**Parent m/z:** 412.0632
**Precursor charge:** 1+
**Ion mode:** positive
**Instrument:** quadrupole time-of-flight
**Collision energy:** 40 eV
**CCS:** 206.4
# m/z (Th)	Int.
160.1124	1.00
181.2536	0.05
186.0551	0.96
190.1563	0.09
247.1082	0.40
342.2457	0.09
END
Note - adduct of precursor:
[M+Na]+
Top-ranked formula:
C18H20BrN3O2
Elucidated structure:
COc1ccc(C2CCCN2CC(=O)Nc2ccc(Br)cn2)cc1
